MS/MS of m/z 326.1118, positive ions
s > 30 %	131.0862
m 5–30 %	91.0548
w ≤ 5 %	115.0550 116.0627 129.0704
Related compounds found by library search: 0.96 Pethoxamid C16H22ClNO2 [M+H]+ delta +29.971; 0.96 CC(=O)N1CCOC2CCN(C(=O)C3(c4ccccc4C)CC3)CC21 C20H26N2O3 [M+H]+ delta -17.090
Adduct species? [M+H]+
Formulas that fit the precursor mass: C15H14F3N3O2 (+2.2 ppm), C9H19N5O6S (-3.3 ppm), C14H19ClF3NO2 (-3.4 ppm); 59 CHNOPSFCl formulas within 10 ppm
MolecularFormula: C15H14F3N3O2
Label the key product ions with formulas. 129.0704 C10H9+, 91.0548 C7H7+
Notable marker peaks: 91.0548 = benzyl/tropylium
Annotation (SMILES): O=C(NCc1nc(C(F)(F)F)no1)C1CCCc2ccccc21
MS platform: Bruker timsTOF Pro 2
Collision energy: 40 eV
Collision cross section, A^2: 173.0
